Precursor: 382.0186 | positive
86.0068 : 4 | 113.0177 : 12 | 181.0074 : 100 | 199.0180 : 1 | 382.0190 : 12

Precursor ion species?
[M+H]+
Formula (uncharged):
C16H13Cl2N3O2S
m/z 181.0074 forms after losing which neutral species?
C9H9Cl2N
Candidate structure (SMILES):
O=C(c1cnc2n(c1=O)CCS2)N1CCc2c(Cl)cc(Cl)cc2C1
Instrument:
Bruker timsTOF Pro 2
Which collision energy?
20/40/60 eV combined
Collision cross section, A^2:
185.8
